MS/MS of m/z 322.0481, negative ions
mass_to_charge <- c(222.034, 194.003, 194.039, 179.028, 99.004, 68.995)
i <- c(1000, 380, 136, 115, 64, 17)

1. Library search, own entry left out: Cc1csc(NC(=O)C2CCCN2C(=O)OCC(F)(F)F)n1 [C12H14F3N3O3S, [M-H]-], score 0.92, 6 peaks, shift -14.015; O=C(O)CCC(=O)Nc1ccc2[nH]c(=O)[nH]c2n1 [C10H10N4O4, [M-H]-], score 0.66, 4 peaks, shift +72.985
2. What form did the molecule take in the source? [M-H]-
3. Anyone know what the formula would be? C11H12F3N3O3S
4. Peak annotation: 222.034 C9H8N3O2S-; 194.039 C8H8N3OS-; 194.003 C7H4N3O2S-; 179.028 C8H7N2OS-
5. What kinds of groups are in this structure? amide, carbamate, pyrrolidine, thiazole, trifluoromethyl
6. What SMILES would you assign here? O=C(Nc1nccs1)C1CCCN1C(=O)OCC(F)(F)F
7. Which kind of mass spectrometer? Bruker timsTOF Pro 2
8. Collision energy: 20 eV
9. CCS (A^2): 231.8
